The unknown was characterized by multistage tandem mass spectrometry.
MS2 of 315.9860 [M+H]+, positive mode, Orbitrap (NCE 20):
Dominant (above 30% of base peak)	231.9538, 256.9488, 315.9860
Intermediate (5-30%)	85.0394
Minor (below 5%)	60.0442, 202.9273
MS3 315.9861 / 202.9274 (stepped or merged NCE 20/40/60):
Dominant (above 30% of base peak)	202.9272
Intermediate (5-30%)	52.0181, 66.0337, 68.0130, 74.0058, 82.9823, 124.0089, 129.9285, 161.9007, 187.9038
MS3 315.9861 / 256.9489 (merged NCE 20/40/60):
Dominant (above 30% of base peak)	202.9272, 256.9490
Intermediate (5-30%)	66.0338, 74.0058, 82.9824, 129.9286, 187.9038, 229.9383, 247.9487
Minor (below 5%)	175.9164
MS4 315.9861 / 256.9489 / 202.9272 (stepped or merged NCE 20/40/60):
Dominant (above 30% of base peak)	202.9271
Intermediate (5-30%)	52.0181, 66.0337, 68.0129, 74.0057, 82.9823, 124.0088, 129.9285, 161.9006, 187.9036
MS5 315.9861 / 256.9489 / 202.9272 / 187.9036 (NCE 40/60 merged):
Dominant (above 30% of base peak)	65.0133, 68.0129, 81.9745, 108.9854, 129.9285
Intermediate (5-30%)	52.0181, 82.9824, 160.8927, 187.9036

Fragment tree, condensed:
C9H11BrN5OS+, minus C4H7N3O gives C5H4BrN2S+
Q: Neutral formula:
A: C9H10BrN5OS
Q: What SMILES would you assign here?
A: CSc1ncc(Br)c(NCc2nnc(C)o2)n1
